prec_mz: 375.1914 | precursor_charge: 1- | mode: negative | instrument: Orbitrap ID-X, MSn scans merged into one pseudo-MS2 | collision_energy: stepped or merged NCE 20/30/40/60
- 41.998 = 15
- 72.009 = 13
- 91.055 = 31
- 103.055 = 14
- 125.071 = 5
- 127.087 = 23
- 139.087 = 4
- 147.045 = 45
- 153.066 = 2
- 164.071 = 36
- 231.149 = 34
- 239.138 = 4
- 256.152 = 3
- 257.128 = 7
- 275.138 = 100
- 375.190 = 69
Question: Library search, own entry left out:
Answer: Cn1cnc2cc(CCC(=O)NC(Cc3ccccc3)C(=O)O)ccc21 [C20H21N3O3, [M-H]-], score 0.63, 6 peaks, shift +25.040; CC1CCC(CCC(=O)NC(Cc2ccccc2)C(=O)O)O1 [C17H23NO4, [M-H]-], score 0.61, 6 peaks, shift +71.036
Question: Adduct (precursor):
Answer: [M-H]-
Question: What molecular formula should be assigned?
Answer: C20H28N2O5
Question: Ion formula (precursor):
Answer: C20H27N2O5-
Question: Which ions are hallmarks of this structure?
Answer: 41.998 = cyanate
Question: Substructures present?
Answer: carboxylic acid; amide; carbamate; benzene ring; piperidine
Question: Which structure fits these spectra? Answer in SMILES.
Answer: CC(C)(C)OC(=O)N1CCC(C(=O)NC(Cc2ccccc2)C(=O)O)CC1
